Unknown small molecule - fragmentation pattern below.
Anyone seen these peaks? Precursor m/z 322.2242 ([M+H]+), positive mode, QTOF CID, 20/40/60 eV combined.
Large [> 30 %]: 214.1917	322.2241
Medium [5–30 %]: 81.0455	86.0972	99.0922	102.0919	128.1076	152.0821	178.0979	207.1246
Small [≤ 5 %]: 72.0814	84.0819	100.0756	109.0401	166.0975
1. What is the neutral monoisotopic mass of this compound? 321.2165
2. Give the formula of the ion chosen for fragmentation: C16H28N5O2+
3. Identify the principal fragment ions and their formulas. 214.1917 C11H24N3O+; 207.1246 C10H15N4O+; 178.0979 C9H12N3O+; 152.0821 C7H10N3O+; 128.1076 C7H14NO+; 99.0922 C5H11N2+; 86.0972 C5H12N+; 81.0455 C4H5N2+
4. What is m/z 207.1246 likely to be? C10H15N4O+
5. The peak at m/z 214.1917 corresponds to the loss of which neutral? C5H4N2O
6. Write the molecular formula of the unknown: C16H27N5O2
7. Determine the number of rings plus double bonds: 6
8. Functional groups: amide; tertiary amine; piperazine; morpholine; pyrazole
9. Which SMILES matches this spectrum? CCN1CCOC(CN2CCN(C(=O)Cc3ccn[nH]3)CC2)C1
